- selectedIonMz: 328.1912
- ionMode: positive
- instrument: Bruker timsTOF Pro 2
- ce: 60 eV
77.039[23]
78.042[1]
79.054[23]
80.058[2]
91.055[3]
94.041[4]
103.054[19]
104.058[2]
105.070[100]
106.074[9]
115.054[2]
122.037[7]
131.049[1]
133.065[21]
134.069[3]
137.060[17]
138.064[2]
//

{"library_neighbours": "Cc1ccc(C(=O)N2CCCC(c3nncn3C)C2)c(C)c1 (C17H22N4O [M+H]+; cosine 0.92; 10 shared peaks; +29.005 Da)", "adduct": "[M+H]+", "neutral_mass": "327.1834", "candidate_formulas": "C12H27ClFN5O2 (+0.6 ppm), C11H27FN5O3P (+1.1 ppm), C20H25NO3 (+1.5 ppm), C17H29NO3S (-8.8 ppm), C18H24F3NO (+8.9 ppm); 28 CHNOPSFCl formulas within 10 ppm", "formula": "C20H25NO3", "fragments": "137.060 C8H9O2+; 133.065 C9H9O+; 122.037 C7H6O2+; 105.070 C8H9+; 103.054 C8H7+; 94.041 C6H6O+; 79.054 C6H7+; 77.039 C6H5+", "diagnostic_ions": "91.055 = benzyl/tropylium; 77.039 = phenyl", "name": "5-{3-[(3,4-dihydro-2H-1-benzopyran-4-yl)amino]butyl}-2-methoxyphenol", "smiles": "COc1ccc(CCC(C)NC2CCOc3ccccc32)cc1O"}
